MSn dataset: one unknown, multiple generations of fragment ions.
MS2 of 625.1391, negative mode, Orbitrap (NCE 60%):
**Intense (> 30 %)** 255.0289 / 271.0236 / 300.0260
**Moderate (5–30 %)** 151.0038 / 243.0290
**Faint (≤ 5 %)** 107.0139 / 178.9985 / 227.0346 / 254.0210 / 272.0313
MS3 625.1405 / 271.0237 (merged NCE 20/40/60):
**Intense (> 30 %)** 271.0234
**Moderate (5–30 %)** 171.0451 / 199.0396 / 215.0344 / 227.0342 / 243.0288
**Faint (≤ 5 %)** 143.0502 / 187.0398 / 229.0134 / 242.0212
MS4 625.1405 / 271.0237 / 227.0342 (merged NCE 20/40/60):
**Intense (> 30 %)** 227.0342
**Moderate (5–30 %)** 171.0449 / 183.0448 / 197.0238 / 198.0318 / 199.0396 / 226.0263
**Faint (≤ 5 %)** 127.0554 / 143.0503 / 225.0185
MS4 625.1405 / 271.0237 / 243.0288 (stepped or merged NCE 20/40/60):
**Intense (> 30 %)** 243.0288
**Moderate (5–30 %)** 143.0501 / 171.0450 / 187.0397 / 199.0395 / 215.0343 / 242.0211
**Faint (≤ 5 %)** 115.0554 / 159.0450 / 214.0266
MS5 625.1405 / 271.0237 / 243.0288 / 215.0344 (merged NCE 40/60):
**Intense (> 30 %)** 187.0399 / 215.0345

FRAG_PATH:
C27H29O17-, minus C13H22O11 gives C14H7O6-, minus CO2 gives C13H7O4-
C27H29O17-, minus C13H22O11 gives C14H7O6-, minus CO gives C13H7O5-, minus CO gives C12H7O4-
1. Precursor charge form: [M-H]-
2. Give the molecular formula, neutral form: C27H30O17
3. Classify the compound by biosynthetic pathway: Shikimates and Phenylpropanoids; Flavonoids
4. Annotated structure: O=c1c(OC2OC(CO)C(OC3OC(CO)C(O)C(O)C3O)C(O)C2O)c(-c2ccc(O)c(O)c2)oc2cc(O)cc(O)c12
